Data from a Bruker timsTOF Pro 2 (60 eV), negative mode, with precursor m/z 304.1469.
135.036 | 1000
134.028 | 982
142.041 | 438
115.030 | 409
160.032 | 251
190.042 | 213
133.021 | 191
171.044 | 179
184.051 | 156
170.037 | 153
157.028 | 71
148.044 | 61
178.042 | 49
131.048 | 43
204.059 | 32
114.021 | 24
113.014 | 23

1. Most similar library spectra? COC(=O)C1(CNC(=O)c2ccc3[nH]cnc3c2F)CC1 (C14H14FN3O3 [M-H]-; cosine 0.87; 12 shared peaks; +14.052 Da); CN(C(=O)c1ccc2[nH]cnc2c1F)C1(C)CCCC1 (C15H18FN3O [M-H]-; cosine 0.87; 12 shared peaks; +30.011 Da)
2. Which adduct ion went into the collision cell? [M-H]-
3. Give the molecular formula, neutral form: C16H20FN3O2
4. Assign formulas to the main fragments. 190.042 C9H5FN3O-, 184.051 C10H6N3O-, 160.032 C8H3FN3-, 142.041 C8H4N3-, 135.036 C7H4FN2-, 134.028 C7H3FN2-, 133.021 C7H2FN2-, 115.030 C7H3N2-
5. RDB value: 8
6. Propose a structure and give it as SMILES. n1c[nH]c2ccc(C(=O)NCCC3CCCCC3O)c(F)c12
